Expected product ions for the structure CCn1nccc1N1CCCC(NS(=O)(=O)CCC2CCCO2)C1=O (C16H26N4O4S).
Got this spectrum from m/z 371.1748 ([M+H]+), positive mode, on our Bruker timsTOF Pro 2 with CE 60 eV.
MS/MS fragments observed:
71.049 | 17% = C4H7O+; 79.054 | 52% = C6H7+; 81.070 | 77% = C6H9+; 96.056 | 87% = C4H6N3+; 97.065 | 38% = C6H9O+; 110.072 | 28% = C5H8N3+; 122.072 | 44% = C6H8N3+; 124.088 | 100% = C6H10N3+; 136.087 | 80% = C7H10N3+; 138.103 | 17% = C7H12N3+; 151.098 | 46% = C7H11N4+; 164.118 | 41% = C9H14N3+
